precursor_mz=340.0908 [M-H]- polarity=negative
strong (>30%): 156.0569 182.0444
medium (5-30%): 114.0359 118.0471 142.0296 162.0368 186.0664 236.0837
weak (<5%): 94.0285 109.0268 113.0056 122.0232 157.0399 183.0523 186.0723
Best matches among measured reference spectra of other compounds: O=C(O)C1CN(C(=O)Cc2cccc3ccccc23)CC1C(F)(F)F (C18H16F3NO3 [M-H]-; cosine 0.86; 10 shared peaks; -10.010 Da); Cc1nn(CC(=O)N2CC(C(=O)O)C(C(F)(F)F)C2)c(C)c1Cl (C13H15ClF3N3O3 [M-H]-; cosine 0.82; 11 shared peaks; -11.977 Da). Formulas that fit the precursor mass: C15H14F3N3O3 (-1.9 ppm), C23H16ClN (+2.8 ppm), C8H17ClFN9OS (+9.2 ppm), C14H9F2N9 (+9.3 ppm); 80 CHNOPSFCl formulas within 10 ppm. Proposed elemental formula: C15H14F3N3O3. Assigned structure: O=C(O)C1CN(C(=O)Cc2cn3ccccc3n2)CC1C(F)(F)F. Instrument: Bruker timsTOF Pro 2. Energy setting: 40 eV. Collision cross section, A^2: 170.2.
